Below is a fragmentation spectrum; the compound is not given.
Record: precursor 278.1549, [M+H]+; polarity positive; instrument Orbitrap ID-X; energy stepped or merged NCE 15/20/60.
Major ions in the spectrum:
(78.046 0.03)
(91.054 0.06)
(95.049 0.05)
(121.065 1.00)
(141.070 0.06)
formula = C19H19NO
smiles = COc1ccc(CNCc2cccc3ccccc23)cc1
